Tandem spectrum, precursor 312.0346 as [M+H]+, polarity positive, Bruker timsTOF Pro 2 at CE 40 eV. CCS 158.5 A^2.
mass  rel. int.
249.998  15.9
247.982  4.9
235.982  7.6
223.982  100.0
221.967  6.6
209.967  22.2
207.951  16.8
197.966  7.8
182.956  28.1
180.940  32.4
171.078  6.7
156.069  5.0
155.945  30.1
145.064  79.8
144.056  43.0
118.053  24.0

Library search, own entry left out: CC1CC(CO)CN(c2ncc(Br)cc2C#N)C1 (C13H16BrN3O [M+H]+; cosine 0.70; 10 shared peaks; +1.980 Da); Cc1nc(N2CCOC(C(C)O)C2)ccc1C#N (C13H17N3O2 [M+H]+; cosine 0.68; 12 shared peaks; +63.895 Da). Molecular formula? C12H14BrN3O2. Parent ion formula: C12H15BrN3O2+. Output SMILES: CC(O)C1CN(c2ncc(Br)cc2C#N)CCO1.
